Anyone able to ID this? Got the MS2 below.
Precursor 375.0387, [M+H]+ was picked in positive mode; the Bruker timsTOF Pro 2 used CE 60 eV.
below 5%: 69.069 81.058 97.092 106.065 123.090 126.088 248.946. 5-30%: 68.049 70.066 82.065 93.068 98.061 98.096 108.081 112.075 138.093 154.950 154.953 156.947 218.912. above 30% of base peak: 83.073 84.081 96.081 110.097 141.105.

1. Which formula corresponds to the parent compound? C14H19BrN2O3S
2. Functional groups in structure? amide; tertiary amine; benzene ring; piperidine; aryl bromide
3. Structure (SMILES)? NC(=O)C1CCCN(CCS(=O)(=O)c2ccc(Br)cc2)C1
4. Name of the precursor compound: 1-[2-(4-bromobenzenesulfonyl)ethyl]piperidine-3-carboxamide
